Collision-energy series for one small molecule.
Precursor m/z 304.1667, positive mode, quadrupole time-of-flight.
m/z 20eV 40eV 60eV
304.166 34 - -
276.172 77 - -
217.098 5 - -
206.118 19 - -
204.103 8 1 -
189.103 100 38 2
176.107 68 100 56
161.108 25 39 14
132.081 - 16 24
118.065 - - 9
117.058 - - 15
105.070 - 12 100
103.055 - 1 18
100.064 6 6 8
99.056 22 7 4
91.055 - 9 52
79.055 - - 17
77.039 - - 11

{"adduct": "[M+H]+", "fragments": "276.172 C15H22N3O2+, 206.118 C12H16NO2+, 189.103 C11H13N2O+, 176.107 C11H14NO+, 161.108 C10H13N2+, 132.081 C9H10N+, 117.058 C8H7N+, 103.055 C8H7+", "formula": "C16H21N3O3", "name": "4-[2-(morpholin-4-yl)-2-oxo-1-phenylethyl]piperazin-2-one", "smiles": "O=C1CN(C(C(=O)N2CCOCC2)c2ccccc2)CCN1"}
